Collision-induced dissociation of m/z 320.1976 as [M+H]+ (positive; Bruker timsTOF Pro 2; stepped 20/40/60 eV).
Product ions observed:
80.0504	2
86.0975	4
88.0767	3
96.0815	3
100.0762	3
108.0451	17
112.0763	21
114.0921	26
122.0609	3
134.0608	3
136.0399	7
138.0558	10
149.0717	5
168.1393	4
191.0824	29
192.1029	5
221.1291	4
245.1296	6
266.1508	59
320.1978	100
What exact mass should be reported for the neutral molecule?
319.1896
Can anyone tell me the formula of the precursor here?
C17H26N3O3+
Which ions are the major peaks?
266.1508 C13H20N3O3+, 191.0824 C10H11N2O2+, 114.0921 C6H12NO+, 112.0763 C6H10NO+, 108.0451 C6H6NO+
Looking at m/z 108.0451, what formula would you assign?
C6H6NO+
Fragment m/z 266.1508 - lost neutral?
C4H6
Deduce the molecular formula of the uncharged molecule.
C17H25N3O3
Count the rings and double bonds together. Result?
7
Structural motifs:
amide; phenol; tertiary amine; pyridine; morpholine
Candidate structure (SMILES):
Cc1cc(O)nc(C(=O)N(CC2CC2)CC2CN(C)CCO2)c1
